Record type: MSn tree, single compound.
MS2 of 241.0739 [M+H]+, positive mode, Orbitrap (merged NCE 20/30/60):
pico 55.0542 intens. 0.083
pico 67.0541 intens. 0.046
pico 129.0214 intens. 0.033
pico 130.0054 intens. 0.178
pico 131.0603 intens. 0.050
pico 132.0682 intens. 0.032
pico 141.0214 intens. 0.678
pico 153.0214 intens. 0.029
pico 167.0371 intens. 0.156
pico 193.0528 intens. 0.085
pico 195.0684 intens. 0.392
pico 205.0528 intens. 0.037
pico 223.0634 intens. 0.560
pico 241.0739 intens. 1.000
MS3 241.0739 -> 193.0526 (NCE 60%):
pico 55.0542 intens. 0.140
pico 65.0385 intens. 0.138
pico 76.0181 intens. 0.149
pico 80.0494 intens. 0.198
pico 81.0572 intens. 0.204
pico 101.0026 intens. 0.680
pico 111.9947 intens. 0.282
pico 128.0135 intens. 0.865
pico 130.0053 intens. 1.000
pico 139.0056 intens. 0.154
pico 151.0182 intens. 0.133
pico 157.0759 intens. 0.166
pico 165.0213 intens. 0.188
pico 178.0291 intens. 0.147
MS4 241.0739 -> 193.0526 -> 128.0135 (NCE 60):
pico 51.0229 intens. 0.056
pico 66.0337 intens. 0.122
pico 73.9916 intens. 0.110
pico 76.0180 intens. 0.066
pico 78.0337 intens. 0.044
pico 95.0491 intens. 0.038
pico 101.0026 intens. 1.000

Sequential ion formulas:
C11H14ClN2O2+ -(CH4O2)-> C10H10ClN2+ -(C5H5)-> C5H5ClN2+
Question: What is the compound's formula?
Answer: C11H13ClN2O2
Question: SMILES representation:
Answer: c1nc(N2CCC(C(=O)O)CC2)ccc1Cl
Question: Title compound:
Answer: 1-(5-chloropyridin-2-yl)piperidine-4-carboxylic acid
